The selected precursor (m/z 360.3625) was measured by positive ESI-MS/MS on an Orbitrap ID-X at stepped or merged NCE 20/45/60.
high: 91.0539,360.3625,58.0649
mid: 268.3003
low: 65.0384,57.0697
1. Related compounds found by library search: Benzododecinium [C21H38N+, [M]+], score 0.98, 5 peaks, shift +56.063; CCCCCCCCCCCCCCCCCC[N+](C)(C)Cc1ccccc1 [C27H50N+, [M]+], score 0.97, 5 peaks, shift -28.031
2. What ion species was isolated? [M]+
3. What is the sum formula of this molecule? C25H46N+
4. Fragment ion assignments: 268.3003 C18H38N+, 91.0539 C7H7+, 58.0649 C3H8N+
5. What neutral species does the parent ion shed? C7H8 (toluene) to 268.3003
6. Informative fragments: 91.0539 = benzyl/tropylium; 58.0649 = dimethyliminium
7. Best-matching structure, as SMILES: CCCCCCCCCCCCCCCC[N+](C)(C)Cc1ccccc1
8. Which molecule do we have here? Cetalkonium
